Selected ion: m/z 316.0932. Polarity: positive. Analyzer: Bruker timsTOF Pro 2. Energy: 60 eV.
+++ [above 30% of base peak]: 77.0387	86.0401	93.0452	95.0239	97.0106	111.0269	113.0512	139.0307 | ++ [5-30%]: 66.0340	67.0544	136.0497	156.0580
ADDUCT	[M+H]+
FORMULA	C13H15F2N3O2S
SMILES	O=C(NC(CCO)c1cccs1)c1ccnn1CC(F)F
